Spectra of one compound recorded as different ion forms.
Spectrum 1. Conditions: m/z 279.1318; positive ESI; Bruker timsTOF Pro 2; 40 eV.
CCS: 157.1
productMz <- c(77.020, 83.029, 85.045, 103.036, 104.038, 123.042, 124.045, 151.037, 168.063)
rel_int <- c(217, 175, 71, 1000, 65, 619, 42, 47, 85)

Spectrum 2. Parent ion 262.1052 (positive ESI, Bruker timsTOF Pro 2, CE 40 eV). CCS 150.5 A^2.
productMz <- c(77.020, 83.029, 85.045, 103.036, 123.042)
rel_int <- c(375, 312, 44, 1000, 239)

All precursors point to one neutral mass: 278.1245 from 279.1318 as [M+H]+, 278.1245 from 262.1052 as [M+H-NH3]+.
1. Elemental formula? C12H17F3N2O2
2. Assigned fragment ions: from the [M+H]+ precursor, 168.063 C6H9F3NO+, 123.042 C5H6F3+, 103.036 C5H5F2+, 83.029 C5H4F+, 77.020 C3H3F2+
3. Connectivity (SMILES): NC(=O)C1CCC(NC(=O)C2(C(F)(F)F)CCC2)C1
